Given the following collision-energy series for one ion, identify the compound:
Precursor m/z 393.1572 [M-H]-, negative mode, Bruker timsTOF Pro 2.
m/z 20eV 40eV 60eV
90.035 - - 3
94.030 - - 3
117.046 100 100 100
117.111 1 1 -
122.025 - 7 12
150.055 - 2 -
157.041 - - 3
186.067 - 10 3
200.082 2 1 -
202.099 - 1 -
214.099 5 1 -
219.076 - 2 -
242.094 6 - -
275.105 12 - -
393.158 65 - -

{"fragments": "275.105 C14H15N2O4-, 186.067 C10H8N3O-, 122.025 C6H4NO2-, 117.046 C7H5N2-", "formula": "C21H22N4O4", "smiles": "C1COc2ccc(NC(=O)CN(CC)CC(=O)Nc3cccc(C#N)c3)cc2O1"}
